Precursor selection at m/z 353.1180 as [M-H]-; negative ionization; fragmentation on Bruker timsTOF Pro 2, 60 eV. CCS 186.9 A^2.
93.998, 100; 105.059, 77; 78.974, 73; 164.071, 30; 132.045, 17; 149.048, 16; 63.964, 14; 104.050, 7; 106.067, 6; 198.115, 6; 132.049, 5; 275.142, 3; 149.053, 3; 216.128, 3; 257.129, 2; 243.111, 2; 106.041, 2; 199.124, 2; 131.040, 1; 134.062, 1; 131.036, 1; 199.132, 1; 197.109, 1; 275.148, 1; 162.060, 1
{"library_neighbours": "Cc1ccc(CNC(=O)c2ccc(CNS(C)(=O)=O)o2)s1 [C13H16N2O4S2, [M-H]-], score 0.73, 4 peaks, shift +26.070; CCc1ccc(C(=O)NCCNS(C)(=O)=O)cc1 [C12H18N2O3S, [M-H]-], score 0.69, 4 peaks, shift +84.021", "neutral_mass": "354.1249", "candidate_formulas": "C16H22N2O5S (+0.9 ppm), C9H17ClF2N10O (+2.6 ppm), C12H24ClN4O4P (+8.2 ppm); 91 CHNOPSFCl formulas within 10 ppm", "formula": "C16H22N2O5S", "fragments": "105.059 C7H7N-, 93.998 CH4NO2S-, 78.974 HNO2S-", "groups": "ester; amide; methoxy; sulfonamide; benzene ring; piperidine", "smiles": "O=C(OC)c1cccc(NC(=O)C2CCN(S(C)(=O)=O)CC2)c1C", "name": "methyl 3-(1-methanesulfonylpiperidine-4-amido)-2-methylbenzoate"}
